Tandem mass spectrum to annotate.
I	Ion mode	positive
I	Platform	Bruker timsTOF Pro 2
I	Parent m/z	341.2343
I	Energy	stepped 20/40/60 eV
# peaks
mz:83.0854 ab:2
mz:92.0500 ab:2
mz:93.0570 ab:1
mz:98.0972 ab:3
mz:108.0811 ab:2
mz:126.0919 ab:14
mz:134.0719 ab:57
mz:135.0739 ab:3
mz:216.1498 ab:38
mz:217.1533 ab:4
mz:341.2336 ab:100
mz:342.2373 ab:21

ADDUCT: [M+H]+
NEUTRAL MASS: 340.2263
FORMULA: C20H28N4O
SMILES: CC1CC(C(=O)Nc2nc3ccccc3n2C2CCCCC2)CCN1
